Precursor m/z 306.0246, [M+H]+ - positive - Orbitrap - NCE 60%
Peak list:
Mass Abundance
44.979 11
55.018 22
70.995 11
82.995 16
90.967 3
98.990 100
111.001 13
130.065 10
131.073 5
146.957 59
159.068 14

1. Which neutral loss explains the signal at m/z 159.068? C4H3O2S2
2. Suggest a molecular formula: C14H11NO3S2
3. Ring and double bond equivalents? 10
4. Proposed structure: Cc1cc(=O)n(S(=O)(=O)c2cccs2)c2ccccc12
